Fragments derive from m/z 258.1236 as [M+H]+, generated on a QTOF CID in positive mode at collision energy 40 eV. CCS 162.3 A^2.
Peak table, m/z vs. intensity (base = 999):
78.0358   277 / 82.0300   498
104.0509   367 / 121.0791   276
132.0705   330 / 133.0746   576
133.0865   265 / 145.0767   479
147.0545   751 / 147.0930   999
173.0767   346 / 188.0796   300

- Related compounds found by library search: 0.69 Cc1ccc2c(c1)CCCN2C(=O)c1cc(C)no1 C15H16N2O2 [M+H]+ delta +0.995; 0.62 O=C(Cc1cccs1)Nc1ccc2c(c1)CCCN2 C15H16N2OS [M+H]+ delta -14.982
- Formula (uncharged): C14H15N3O2
- Give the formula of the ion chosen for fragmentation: C14H16N3O2+
- Main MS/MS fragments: 147.0930 C9H11N2+; 147.0545 C8H7N2O+; 133.0746 C8H9N2+
- Enter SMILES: Cc1cc(C(=O)Nc2ccc3c(c2)CCCN3)on1
